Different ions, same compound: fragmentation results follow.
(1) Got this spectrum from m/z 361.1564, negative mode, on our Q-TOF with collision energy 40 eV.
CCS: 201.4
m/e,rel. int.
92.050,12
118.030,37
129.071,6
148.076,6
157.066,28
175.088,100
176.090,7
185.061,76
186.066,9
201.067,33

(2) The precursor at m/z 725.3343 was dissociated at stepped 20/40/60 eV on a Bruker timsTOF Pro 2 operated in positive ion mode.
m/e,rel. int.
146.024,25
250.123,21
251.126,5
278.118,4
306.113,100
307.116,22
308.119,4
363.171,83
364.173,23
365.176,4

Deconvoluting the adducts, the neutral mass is 362.1637 from 361.1564 as [M-H]-; 362.1635 from 725.3343 as [2M+H]+.
- MolecularFormula: C22H22N2O3
- Main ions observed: from the [2M+H]+ precursor, 363.171 C22H23N2O3+, 306.113 C19H16NO3+, 278.118 C18H16NO2+, 250.123 C17H16NO+, 146.024 C8H4NO2+
- 2D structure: Cc1ccc2c(CC(=O)Nc3cccc(C(=O)NC4CC4)c3)coc2c1C
